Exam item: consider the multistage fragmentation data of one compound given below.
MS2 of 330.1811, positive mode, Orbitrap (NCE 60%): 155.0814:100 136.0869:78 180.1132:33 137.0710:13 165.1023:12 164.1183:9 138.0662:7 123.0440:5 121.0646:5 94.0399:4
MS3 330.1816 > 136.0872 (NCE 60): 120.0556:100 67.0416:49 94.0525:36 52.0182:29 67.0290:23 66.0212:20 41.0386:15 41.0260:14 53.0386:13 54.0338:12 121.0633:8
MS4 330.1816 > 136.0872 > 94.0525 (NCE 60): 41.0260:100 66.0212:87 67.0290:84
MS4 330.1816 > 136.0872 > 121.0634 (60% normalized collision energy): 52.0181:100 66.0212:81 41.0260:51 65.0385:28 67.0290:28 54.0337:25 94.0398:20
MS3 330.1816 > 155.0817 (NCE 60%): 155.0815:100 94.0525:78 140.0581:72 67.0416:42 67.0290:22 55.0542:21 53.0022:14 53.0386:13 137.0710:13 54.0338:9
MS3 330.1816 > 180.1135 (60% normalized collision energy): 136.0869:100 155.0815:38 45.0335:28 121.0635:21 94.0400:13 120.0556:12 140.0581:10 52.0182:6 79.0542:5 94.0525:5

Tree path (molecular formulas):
C18H24N3O3+ -(C11H14O3)-> C7H10N3+ -(C2H4N)-> C5H6N2+
C18H24N3O3+ -(C11H14O3)-> C7H10N3+ -(CH3)-> C6H7N3+
C18H24N3O3+ -(C9H10O2)-> C9H14N3O+
Question: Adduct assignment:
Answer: [M+H]+
Question: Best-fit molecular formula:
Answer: C18H23N3O3
Question: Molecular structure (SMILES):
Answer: CCn1nc(C(C)C)cc1C(=O)N1CCOc2cc(O)ccc2C1
